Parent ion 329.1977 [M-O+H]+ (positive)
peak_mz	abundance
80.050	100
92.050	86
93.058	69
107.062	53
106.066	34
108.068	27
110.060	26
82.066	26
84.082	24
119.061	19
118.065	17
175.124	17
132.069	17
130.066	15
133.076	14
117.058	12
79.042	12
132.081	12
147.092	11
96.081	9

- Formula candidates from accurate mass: C18H24N4O3 (+1.4 ppm), C11H21FN10O2 (+5.9 ppm), C13H30FN2O5P (-6.7 ppm), C10H25FN6O6 (+9.8 ppm); 44 CHNOPSFCl formulas within 10 ppm
- Identify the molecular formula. C18H24N4O3
- Formula, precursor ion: C18H25N4O2+
- Fragment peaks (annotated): 107.062 C6H7N2+, 106.066 C7H8N+, 93.058 C6H7N+, 92.050 C6H6N+, 80.050 C5H6N+
- Functional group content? methoxy; tertiary amine; pyridine; pyrrolidine
- Give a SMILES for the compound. COc1cc(CN2CCC(Oc3cccnc3N3CCCC3)C2)on1
- Which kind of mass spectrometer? Bruker timsTOF Pro 2
- Energy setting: 60 eV
- CCS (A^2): 176.7
